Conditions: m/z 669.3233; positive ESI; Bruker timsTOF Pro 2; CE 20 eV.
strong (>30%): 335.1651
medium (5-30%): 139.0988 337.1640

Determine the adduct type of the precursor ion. [2M+H]+. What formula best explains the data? C15H22N6OS. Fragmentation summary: 335.1651 C15H23N6OS+, 139.0988 C6H11N4+. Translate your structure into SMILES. CCCc1nc(NC(=O)NCc2nnc3n2CCC3)sc1CC. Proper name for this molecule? 3-(5-ethyl-4-propyl-1,3-thiazol-2-yl)-1-({5H,6H,7H-pyrrolo[2,1-c][1,2,4]triazol-3-yl}methyl)urea.
